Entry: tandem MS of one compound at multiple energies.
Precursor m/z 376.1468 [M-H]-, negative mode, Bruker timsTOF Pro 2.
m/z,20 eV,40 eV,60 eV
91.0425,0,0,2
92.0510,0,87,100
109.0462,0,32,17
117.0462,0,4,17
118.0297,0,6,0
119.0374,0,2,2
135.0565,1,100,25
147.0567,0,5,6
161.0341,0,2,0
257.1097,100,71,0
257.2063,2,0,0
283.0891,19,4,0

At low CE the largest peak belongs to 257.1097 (C15H14FN2O-); by high CE, 92.0510 (C6H6N-) is largest.
formula: C22H20FN3O2
smiles: O=C(Nc1ccccc1)Nc1ccc(C(=O)NCCc2cccc(F)c2)cc1
